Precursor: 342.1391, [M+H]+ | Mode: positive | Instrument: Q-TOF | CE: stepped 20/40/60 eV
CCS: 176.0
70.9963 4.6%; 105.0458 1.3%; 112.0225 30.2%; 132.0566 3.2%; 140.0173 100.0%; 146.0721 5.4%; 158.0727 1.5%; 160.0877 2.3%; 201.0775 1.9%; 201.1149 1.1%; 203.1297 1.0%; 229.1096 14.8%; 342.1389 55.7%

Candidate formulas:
C9H21ClFN9S (+1.5 ppm), C17H19N5OS (+2.3 ppm), C10H20FN5O7 (-8.4 ppm), C7H20F4N7O2P (-10.0 ppm); 55 CHNOPSFCl formulas within 10 ppm
Give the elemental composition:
C17H19N5OS
Major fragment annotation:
229.1096 C12H13N4O+, 146.0721 C8H8N3+, 140.0173 C6H6NOS+, 132.0566 C7H6N3+, 112.0225 C5H6NS+
Q: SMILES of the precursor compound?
Cc1nc(C)c(C(=O)N2CCCN(c3ncccc3C#N)CC2)s1
